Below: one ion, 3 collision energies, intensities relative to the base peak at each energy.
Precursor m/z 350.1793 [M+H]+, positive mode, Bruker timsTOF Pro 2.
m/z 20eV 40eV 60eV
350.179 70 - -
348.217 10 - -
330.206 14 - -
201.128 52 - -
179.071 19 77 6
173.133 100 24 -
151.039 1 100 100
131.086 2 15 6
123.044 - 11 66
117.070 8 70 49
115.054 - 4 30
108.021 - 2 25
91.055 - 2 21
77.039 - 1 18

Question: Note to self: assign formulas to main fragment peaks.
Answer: 201.128 C14H17O+; 173.133 C13H17+; 131.086 C10H11+; 117.070 C9H9+; 115.054 C9H7+; 77.039 C6H5+
Question: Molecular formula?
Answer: C19H27NO3S
Question: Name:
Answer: 1-(4-tert-butylphenyl)-N-[(1,1-dioxo-1lambda6-thiolan-3-yl)methyl]cyclopropane-1-carboxamide
Question: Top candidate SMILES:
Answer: CC(C)(C)c1ccc(C2(C(=O)NCC3CCS(=O)(=O)C3)CC2)cc1
